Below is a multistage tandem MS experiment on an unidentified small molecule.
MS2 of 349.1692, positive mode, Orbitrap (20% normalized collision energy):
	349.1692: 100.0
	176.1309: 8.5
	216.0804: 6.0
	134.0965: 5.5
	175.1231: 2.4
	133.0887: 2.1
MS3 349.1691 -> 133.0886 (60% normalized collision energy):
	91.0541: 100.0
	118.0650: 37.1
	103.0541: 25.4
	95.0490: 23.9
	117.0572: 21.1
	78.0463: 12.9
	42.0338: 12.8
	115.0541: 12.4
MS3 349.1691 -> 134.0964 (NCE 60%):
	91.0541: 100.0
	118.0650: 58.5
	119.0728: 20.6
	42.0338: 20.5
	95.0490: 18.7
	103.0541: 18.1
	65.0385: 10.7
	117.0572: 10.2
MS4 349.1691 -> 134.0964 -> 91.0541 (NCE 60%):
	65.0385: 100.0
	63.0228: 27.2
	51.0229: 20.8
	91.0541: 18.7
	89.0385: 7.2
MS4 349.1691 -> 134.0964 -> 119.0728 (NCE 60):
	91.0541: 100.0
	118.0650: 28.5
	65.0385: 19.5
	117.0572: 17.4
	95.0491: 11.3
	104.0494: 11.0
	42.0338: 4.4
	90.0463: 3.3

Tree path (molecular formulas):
C17H25N4O2S+ -(C8H14N3O2S)-> C9H11N+
C17H25N4O2S+ -(C8H13N3O2S)-> C9H12N+ -(C2H5N)-> C7H7+
C17H25N4O2S+ -(C8H13N3O2S)-> C9H12N+ -(CH3)-> C8H9N+
Ion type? [M+H]+. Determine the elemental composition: C17H24N4O2S. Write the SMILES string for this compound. CC(C)n1cc(S(=O)(=O)N2CCN(C)CC2c2ccccc2)cn1.
